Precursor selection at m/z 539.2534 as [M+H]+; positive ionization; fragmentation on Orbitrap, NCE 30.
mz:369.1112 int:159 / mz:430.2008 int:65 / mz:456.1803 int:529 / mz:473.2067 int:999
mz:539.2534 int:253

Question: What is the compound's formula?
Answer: C28H35ClN6O3
Question: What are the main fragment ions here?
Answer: 473.2067 C23H30ClN6O3+; 456.1803 C23H27ClN5O3+; 430.2008 C22H29ClN5O2+; 369.1112 C19H18ClN4O2+
Question: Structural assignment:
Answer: COc1c(Nc2ncc(Cl)c(NC3C4C=CC(C4)C3C(N)=O)n2)ccc2c1CCC(N1CCOCC1)CC2
